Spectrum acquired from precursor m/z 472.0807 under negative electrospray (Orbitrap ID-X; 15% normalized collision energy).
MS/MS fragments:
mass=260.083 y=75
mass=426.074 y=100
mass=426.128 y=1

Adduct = [M+HCOO]-
Neutral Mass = 427.0824
Formula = C21H18FN3O2S2
Smiles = Cn1nc(-c2ccc(F)cc2)cc1C(=O)NCC(O)c1ccc(-c2cccs2)s1
